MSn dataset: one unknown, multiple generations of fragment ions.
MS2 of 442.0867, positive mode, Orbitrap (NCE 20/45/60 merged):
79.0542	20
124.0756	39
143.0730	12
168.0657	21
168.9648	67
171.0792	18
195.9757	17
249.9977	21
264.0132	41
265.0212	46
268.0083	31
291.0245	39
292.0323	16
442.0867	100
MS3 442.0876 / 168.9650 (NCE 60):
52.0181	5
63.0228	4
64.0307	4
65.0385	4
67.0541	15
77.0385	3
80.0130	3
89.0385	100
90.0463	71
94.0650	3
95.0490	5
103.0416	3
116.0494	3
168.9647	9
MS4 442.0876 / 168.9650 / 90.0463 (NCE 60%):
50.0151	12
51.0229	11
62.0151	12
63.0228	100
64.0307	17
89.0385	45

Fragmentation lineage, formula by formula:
C20H21BrN5O2+, minus C13H15N5O2 gives C7H6Br+, minus Br gives C7H6+
What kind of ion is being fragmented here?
[M+H]+
Based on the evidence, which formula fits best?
C20H20BrN5O2
Give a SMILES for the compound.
O=C(c1noc2c1CCCC2)N1CCn2c(Cc3cccc(Br)c3)nnc2C1
